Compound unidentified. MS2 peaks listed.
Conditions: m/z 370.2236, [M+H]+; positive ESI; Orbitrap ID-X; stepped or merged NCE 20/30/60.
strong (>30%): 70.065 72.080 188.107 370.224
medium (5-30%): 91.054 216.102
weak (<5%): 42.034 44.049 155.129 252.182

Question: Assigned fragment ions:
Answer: 216.102 C13H14NO2+, 188.107 C12H14NO+, 91.054 C7H7+, 72.080 C4H10N+, 70.065 C4H8N+
Question: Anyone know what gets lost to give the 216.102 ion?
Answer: C7H14N4
Question: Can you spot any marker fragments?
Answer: 91.054 = benzyl/tropylium; 70.065 = pyrrolinium (proline/pyrrolidine immonium)
Question: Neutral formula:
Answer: C20H27N5O2
Question: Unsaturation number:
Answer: 10
Question: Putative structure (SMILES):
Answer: CN(C)CCn1ccc(NC(=O)C2CCCN2C(=O)Cc2ccccc2)n1
